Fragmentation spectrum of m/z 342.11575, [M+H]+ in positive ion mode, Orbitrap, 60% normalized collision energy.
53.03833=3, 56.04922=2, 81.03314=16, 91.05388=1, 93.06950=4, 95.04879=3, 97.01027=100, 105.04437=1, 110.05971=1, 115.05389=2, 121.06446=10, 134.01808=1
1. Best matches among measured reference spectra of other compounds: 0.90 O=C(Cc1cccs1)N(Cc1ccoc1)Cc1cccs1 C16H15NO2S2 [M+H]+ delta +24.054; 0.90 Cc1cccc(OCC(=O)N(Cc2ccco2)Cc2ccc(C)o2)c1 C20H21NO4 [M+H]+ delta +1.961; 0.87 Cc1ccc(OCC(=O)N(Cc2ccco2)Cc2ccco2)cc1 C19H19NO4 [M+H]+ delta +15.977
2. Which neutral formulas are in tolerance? C19H19NO3S (-0.3 ppm), C10H21FN5O3PS (-0.6 ppm), C16H20FNO4S (-3.6 ppm), C12H22ClFN3O3P (+3.9 ppm), C12H16FN7O2S (+4.3 ppm); 33 CHNOPSFCl formulas within 5 ppm
3. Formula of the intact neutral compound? C19H19NO3S
4. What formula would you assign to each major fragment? 121.06446 C8H9O+; 97.01027 C5H5S+; 93.06950 C7H9+; 81.03314 C5H5O+; 53.03833 C4H5+
5. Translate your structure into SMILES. CC(Oc1ccccc1)C(=O)N(Cc1ccoc1)Cc1cccs1
